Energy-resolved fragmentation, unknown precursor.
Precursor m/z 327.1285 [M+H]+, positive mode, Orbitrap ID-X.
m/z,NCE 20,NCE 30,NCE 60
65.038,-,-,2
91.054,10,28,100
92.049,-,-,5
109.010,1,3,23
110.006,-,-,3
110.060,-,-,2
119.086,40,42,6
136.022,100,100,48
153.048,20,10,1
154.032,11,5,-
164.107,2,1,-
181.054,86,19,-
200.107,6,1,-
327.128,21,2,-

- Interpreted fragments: 181.054 C7H9N4S+, 119.086 C9H11+, 91.054 C7H7+
- Chemical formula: C17H18N4OS
- Enter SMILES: CCC(C(=O)NCc1cn(-c2cccs2)nn1)c1ccccc1
